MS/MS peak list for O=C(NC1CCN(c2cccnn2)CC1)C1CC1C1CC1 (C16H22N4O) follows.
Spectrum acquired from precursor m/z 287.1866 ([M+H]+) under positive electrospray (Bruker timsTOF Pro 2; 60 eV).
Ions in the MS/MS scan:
S > 30 %:
81.0456	108.0562
M 5–30 %:
77.0393	79.0549	81.0706	95.0610	96.0562	107.0603	120.0562	134.0719	162.1031
W ≤ 5 %:
80.0522	94.0533	124.0878	136.0878	179.1305
Collision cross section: 173.7
